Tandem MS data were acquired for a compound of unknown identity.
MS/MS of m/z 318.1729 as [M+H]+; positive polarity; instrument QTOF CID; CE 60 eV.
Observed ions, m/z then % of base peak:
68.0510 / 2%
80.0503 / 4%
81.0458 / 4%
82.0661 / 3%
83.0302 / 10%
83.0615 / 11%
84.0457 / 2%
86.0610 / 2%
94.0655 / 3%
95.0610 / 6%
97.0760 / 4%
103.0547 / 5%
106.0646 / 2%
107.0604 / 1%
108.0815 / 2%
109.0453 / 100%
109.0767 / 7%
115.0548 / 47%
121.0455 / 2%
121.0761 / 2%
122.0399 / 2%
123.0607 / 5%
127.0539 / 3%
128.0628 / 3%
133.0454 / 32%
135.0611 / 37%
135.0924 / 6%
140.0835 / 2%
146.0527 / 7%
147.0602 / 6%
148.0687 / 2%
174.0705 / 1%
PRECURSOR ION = C16H21FN5O+
DIAGNOSTIC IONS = 109.0453 = fluorobenzyl
FORMULA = C16H20FN5O
GROUPS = amide, tertiary amine, benzene ring, piperidine, aryl fluoride
NAME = 2-(4-{[2-(4-fluorophenyl)piperidin-1-yl]methyl}-1H-1,2,3-triazol-1-yl)acetamide
SMILES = NC(=O)Cn1cc(CN2CCCCC2c2ccc(F)cc2)nn1
